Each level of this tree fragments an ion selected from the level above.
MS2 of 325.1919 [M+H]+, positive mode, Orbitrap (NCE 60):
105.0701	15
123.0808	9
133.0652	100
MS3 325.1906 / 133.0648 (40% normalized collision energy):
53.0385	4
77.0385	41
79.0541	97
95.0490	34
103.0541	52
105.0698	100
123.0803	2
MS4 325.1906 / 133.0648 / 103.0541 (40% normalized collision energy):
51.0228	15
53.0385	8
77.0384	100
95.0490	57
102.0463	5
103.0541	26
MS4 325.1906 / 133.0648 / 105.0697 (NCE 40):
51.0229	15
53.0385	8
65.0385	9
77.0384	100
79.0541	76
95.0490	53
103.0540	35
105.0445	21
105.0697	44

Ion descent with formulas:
C20H25N2O2+, minus C11H16N2O gives C9H9O+, minus CH2O gives C8H7+
C20H25N2O2+, minus C11H16N2O gives C9H9O+, minus CO gives C8H9+
Formula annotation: C20H24N2O2. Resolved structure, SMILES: Cc1ccc(C)c(C(=O)N2CCCC(COc3ccncc3)C2)c1.
